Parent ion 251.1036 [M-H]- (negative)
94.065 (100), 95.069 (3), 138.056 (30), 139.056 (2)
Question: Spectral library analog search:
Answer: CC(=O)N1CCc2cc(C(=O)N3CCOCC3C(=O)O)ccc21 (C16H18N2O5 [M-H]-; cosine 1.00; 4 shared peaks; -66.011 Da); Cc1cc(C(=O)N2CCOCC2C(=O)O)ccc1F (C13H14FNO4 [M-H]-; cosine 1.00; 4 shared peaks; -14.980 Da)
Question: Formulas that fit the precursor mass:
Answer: C12H16N2O4 (-0.5 ppm), C7H17ClN6O2 (+2.9 ppm), C10H21O5P (-7.1 ppm), C11H19F2O2P (+7.2 ppm), C11H21ClO4 (-7.8 ppm); 14 CHNOPSFCl formulas within 10 ppm
Question: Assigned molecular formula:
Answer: C12H16N2O4
Question: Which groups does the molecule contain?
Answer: carboxylic acid, amide, morpholine
Question: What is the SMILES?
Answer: c1cc(C)n(C)c1C(=O)N1CCOCC1C(=O)O
Question: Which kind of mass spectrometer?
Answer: Bruker timsTOF Pro 2
Question: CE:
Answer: 40 eV
Question: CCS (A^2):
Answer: 169.6
